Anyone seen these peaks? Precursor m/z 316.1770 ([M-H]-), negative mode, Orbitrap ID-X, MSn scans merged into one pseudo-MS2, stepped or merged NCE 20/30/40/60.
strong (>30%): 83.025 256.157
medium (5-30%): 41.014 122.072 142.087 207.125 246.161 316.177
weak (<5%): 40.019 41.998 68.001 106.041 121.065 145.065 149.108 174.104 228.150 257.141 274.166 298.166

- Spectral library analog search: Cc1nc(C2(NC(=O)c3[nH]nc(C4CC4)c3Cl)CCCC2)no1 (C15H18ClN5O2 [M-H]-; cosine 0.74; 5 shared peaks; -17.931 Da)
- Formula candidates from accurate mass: C11H23F4N5O (+1.3 ppm), C15H27NO6 (+1.4 ppm), C16H23N5O2 (-2.8 ppm); 8 CHNOPSFCl formulas within 5 ppm
- Which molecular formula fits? C16H23N5O2
- Ring/double-bond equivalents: 8
- What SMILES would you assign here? Cc1nc(C(C)(C)NC(=O)c2cc(C3CCCCC3)[nH]n2)no1
